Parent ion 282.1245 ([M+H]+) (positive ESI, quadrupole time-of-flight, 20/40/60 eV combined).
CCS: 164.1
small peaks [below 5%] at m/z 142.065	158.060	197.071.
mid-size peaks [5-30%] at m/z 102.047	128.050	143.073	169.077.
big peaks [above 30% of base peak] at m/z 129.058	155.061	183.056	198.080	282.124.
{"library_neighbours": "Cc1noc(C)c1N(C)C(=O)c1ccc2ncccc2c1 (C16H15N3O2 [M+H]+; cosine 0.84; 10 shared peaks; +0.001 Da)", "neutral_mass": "281.1164", "formula": "C16H15N3O2", "smiles": "Cc1noc(C)c1N(C)C(=O)c1cccc2ncccc12"}
